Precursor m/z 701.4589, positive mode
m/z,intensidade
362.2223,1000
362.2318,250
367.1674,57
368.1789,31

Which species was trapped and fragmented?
[2M+Na]+
Provide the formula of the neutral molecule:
C18H33N3OS
MS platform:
Bruker timsTOF Pro 2
CE:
20 eV
Collision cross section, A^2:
271.3
